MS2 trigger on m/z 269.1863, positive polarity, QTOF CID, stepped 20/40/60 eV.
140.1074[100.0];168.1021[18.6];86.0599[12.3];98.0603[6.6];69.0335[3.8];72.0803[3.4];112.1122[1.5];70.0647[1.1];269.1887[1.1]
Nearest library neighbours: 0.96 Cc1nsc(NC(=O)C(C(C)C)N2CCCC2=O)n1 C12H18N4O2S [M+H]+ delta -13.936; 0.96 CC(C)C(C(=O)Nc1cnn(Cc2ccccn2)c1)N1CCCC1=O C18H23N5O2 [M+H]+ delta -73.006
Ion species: [M+H]+
Molecule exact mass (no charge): 268.1787
Elemental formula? C14H24N2O3
What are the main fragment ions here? 168.1021 C9H14NO2+, 140.1074 C8H14NO+, 98.0603 C5H8NO+, 86.0599 C4H8NO+, 69.0335 C4H5O+
Which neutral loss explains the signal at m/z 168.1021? C5H11NO
Putative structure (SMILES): CC(C)C(C(=O)NCC1CCCO1)N1CCCC1=O
